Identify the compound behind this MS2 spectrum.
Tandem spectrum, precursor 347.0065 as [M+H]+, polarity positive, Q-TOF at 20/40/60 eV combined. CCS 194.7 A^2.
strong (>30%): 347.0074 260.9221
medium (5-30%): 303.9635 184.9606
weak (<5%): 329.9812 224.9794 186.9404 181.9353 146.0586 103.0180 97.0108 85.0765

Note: [M+H]+ assumed; M = 347.0065 - 1.0073 = 345.9992 Da.
Allowing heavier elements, C12H15BrN2O3S fits at +1.6 ppm (RDBE 6).
Fragment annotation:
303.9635 C10H11BrNO3S+, loss of C2H5N
260.9221 C8H6BrO3S+, loss of C4H10N2
184.9606 C7H6BrO+, loss of C5H10N2O2S
181.9353 C7H3BrO+, loss of C5H13N2O2S
85.0765 C4H9N2+, loss of C8H7BrO3S
Annotated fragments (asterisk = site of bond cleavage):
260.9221 *C(=O)c1ccc(Br)c(S(C)(=O)=O)c1
184.9606 *C(=O)c1ccc(Br)c(*)c1
181.9353 *C(=O)c1ccc(Br)c(*)c1
85.0765 *N1CCNCC1
Answer: C12H15BrN2O3S, CS(=O)(=O)c1cc(C(=O)N2CCNCC2)ccc1Br
